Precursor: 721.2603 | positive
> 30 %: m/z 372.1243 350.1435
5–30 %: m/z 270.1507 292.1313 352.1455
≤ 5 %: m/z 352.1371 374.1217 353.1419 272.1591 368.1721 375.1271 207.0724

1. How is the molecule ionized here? [2M+Na]+
2. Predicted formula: C18H23NO4S
3. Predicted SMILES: Cc1cccc2oc(C(=O)NCC3(S(C)(=O)=O)CCCCC3)cc12
4. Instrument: Bruker timsTOF Pro 2
5. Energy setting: 40 eV
6. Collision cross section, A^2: 253.8
